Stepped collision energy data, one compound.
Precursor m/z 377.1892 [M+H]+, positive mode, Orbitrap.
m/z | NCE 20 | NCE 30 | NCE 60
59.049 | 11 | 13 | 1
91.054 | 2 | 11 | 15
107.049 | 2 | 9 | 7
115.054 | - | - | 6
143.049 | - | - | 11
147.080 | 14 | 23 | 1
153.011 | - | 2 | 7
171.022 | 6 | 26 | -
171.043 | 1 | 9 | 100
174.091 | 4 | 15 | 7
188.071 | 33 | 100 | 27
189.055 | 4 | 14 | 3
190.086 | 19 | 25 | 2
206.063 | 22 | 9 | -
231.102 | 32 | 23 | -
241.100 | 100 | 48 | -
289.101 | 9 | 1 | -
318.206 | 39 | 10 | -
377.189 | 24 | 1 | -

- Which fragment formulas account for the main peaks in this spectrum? 318.206 C19H28NO3+, 241.100 C11H17N2O2S+, 231.102 C14H15O3+, 206.063 C11H12NOS+, 171.022 C6H7N2O2S+, 147.080 C10H11O+, 91.054 C7H7+, 59.049 C3H7O+
- Elemental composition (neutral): C20H28N2O3S
- Suggested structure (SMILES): CCCCCOC(=O)C1=C(C)NC(=S)NC1c1ccccc1OCCC
